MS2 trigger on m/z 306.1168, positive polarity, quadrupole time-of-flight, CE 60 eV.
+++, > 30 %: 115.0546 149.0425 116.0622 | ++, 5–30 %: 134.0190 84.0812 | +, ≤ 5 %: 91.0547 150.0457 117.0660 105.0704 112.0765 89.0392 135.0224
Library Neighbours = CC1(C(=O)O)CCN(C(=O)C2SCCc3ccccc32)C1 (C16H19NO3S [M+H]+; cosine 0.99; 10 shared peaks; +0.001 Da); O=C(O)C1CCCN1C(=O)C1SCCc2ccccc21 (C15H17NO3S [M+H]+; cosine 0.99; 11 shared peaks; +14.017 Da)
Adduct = [M+H]+
Formula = C16H19NO3S
Fragments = 149.0425 C9H9S+, 134.0190 C8H6S+, 116.0622 C9H8+, 115.0546 C9H7+, 84.0812 C5H10N+
Rdbe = 8
Name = 1-(3,4-dihydro-1H-2-benzothiopyran-1-carbonyl)piperidine-3-carboxylic acid
Smiles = O=C(O)C1CCCN(C(=O)C2SCCc3ccccc32)C1
